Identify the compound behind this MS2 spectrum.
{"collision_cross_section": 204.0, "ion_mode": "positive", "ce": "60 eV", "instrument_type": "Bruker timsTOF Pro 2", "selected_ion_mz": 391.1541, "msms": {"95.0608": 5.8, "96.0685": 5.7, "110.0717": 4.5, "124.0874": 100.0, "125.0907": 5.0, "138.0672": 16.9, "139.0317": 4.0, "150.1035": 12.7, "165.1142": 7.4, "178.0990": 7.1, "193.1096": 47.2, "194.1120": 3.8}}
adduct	[M+H]+
neutral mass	390.1459
fragments	165.1142 C8H13N4+; 150.1035 C8H12N3+; 124.0874 C6H10N3+; 96.0685 C5H8N2+; 95.0608 C5H7N2+
formula	C19H23ClN4O3
rdbe	10
smiles	c1c(OCC(=O)NC2CCN(c3cc(C)nn3C)C2=O)cc(C)c(Cl)c1C
